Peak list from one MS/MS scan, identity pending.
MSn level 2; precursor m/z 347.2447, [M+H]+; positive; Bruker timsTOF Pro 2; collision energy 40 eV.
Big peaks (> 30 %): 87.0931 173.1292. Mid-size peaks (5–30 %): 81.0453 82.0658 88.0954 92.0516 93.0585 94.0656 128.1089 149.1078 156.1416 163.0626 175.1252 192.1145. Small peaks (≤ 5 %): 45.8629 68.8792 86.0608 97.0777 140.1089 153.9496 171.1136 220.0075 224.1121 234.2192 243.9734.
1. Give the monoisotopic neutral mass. 346.2369
2. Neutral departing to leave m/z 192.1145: C9H17NO
3. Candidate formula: C19H30N4O2
4. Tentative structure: CCC(C)(C)N1CCN(C(=O)NCc2ccc(C(=O)NC)cc2)CC1
